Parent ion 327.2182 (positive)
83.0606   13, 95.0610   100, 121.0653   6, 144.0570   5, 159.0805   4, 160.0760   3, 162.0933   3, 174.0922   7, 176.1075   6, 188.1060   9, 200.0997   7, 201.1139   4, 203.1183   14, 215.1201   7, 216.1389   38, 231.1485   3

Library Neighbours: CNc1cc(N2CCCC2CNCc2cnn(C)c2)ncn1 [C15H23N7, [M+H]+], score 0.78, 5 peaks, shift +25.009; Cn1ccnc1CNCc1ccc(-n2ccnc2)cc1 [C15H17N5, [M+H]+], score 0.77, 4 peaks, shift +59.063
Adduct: [M+H]+
Formula: C19H26N4O
Fragments: 216.1389 C14H18NO+, 215.1201 C13H15N2O+, 203.1183 C12H15N2O+, 188.1060 C12H14NO+, 174.0922 C11H12NO+, 121.0653 C8H9O+, 95.0610 C5H7N2+, 83.0606 C4H7N2+
Smiles: COc1cccc(C2C(NCc3nccn3C)CCN2C2CC2)c1
Instrument: Bruker timsTOF Pro 2
Collision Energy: 40 eV
Ccs: 177.1
